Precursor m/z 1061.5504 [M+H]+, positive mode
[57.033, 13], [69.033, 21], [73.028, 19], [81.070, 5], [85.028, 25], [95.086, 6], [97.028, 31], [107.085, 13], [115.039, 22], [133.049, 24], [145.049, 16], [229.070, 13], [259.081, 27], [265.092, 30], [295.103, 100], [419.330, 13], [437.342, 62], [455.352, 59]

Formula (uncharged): C52H84O22
What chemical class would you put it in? Lipids and lipid-like molecules / Prenol lipids
Proposed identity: Ardisiacrispin A
Molecular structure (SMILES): CC12CCC(OC3OCC(OC4OC(CO)C(O)C(O)C4OC4OCC(O)C(O)C4O)C(O)C3OC3OC(CO)C(O)C(O)C3O)C(C)(C)C1CCC1(C)C2CCC23OCC4(CCC(C)(C=O)CC42)C(O)CC13C
Which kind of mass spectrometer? Orbitrap ID-X, MSn scans merged into one pseudo-MS2
CE: merged NCE 15/20/40/60
